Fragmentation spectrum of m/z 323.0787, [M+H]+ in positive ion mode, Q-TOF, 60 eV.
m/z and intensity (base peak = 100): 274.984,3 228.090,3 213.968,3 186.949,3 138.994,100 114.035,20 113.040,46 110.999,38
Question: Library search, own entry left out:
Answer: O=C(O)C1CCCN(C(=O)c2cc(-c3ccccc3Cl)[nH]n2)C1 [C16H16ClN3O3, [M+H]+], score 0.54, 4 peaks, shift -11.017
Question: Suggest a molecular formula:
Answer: C15H15ClN2O4
Question: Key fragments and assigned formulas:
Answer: 114.035 C8H4N+, 110.999 C6H4Cl+
Question: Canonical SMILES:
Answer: CC(C)C(NC(=O)c1cc(-c2cccc(Cl)c2)on1)C(=O)O
